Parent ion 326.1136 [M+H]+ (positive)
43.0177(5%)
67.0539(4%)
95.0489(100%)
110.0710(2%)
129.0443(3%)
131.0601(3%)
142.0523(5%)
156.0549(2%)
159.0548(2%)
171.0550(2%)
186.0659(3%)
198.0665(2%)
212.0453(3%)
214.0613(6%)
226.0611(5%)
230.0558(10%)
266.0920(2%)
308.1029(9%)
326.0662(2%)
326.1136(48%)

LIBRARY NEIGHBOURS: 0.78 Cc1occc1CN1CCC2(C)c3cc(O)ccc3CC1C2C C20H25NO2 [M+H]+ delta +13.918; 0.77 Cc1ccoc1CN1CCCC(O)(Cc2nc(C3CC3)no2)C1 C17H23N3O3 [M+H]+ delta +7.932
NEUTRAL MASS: 325.1063
CANDIDATE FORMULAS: C17H15N3O4 (+0.2 ppm), C10H20F4NO4P (-0.9 ppm), C11H20ClF4NO3 (-1.4 ppm), C10H21ClN5O3P (-2.2 ppm), C10H17F6N3S (+4.9 ppm); 31 CHNOPSFCl formulas within 5 ppm
FORMULA: C17H15N3O4
GROUPS: carboxylic acid, amide, benzene ring, furan, pyrazole
SMILES: Cc1ccc(CC(=O)Nc2cccc(-n3ccc(C(=O)O)n3)c2)o1
INSTRUMENT: Orbitrap ID-X
COLLISION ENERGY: merged NCE 20/30/60
